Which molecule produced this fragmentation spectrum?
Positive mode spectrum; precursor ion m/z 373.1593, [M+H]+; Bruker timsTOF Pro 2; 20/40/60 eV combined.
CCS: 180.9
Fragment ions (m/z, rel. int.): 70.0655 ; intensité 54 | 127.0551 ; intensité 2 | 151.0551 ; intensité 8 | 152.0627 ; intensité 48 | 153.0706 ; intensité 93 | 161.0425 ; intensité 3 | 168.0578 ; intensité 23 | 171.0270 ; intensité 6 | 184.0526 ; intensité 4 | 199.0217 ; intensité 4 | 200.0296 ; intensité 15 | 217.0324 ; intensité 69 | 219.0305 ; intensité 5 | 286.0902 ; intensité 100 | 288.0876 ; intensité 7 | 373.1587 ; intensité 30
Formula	C20H24N2O3S
Rdbe	10
Smiles	CCCNC(=O)C1CCCN1S(=O)(=O)c1ccccc1-c1ccccc1
Name	1-{[1,1'-biphenyl]-2-sulfonyl}-N-propylpyrrolidine-2-carboxamide
